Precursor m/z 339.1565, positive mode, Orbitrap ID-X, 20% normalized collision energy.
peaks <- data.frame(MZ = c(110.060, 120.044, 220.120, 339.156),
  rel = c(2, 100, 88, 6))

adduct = [M+H]+
candidate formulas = C17H18N6O2 (+0.3 ppm), C11H23ClF4N4O (-1.3 ppm), C17H26N2OS2 (+1.7 ppm), C22H23FS (-3.6 ppm); 28 CHNOPSFCl formulas within 5 ppm
formula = C17H18N6O2
smiles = Cc1noc2ncnc(N3CCN(C(=O)Cc4ccccn4)CC3)c12
